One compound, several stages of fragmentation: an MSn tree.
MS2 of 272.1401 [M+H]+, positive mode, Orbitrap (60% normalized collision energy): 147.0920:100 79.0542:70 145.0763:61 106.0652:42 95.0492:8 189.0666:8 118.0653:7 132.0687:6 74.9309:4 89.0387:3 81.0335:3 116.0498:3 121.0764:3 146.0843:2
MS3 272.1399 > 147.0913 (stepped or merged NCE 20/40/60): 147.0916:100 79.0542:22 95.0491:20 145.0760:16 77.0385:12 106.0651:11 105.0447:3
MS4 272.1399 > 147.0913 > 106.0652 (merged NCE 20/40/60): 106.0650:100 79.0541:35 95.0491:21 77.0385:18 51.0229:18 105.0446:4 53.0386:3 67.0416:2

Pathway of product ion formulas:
C15H18N3O2+ -(C6H7NO2)-> C9H11N2+ -(C2H3N)-> C7H8N+
Q: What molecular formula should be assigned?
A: C15H17N3O2
Q: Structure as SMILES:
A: Cc1ncc2c(n1)CCCC2NC(=O)Cc1ccco1
